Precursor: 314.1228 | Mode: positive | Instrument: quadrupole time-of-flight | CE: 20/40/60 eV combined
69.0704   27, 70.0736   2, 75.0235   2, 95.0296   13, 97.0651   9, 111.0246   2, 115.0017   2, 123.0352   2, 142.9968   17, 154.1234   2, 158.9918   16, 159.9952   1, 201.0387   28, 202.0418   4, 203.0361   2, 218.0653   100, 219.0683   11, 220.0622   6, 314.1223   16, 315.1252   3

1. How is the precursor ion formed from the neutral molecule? [M+H]+
2. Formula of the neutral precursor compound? C15H20FNO3S
3. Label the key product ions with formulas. 218.0653 C9H13FNO2S+, 201.0387 C9H10FO2S+, 158.9918 C6H4FO2S+, 142.9968 C6H4FOS+, 97.0651 C6H9O+, 95.0296 C6H4F+, 69.0704 C5H9+
4. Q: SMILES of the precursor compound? O=C(NCCCS(=O)(=O)c1ccccc1F)C1CCCC1
